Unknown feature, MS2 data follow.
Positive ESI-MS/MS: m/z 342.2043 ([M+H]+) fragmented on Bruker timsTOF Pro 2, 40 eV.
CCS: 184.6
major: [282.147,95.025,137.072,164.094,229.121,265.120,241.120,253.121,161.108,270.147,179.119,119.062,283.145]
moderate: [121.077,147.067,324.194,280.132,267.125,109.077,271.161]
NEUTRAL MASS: 341.1964
PRECURSOR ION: C17H24N7O+
FRAGMENTS: 282.147 C14H16N7+; 265.120 C14H13N6+; 164.094 C7H10N5+; 137.072 C7H9N2O+; 95.025 C4H3N2O+
FORMULA: C17H23N7O
SMILES: c1cnn(C(C)C)c1C1OCCC1Nc1nc(C)nc2c1cnn2C
